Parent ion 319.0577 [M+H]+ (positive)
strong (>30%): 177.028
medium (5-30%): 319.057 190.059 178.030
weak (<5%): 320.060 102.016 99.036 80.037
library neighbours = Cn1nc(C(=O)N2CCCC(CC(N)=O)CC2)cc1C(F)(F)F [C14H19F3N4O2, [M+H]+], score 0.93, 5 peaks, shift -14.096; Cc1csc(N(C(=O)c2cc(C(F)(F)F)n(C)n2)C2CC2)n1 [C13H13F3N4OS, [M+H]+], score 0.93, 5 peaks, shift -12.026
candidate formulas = C8H12ClN8O2P (-1.6 ppm), C9H13F3N2O5S (+2.2 ppm), C12H10ClF3N4O (+2.8 ppm), C11H18Cl2F2N2S (-9.9 ppm); 88 CHNOPSFCl formulas within 10 ppm
formula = C12H10ClF3N4O
groups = amide; pyridine; pyrazole; trifluoromethyl; aryl chloride
name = N-(5-chloropyridin-2-yl)-N,1-dimethyl-5-(trifluoromethyl)-1H-pyrazole-3-carboxamide
smiles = CN(C(=O)c1cc(C(F)(F)F)n(C)n1)c1ccc(Cl)cn1
instrument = Bruker timsTOF Pro 2
collision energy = stepped 20/40/60 eV
ccs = 165.0
